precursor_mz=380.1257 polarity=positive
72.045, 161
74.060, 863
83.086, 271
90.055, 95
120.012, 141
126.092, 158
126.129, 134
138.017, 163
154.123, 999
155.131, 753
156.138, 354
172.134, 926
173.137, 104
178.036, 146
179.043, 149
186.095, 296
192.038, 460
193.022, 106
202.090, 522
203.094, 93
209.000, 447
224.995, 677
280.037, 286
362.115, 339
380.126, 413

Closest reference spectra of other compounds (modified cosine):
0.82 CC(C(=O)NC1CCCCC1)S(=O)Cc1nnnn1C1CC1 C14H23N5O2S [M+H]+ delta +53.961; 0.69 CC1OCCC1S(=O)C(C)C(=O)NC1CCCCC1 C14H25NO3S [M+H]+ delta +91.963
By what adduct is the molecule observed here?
[M+H]+
State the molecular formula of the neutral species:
C15H20F3N3O3S
Annotate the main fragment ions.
155.131 C9H17NO+; 154.123 C9H16NO+; 74.060 C3H8NO+
What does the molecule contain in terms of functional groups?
amide, pyrimidine, trifluoromethyl
SMILES:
CC(C(=O)NC1CCCCC1)S(=O)Cc1nc(O)cc(C(F)(F)F)n1
Which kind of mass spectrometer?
Bruker timsTOF Pro 2
Collision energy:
20/40/60 eV combined
CCS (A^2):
180.6
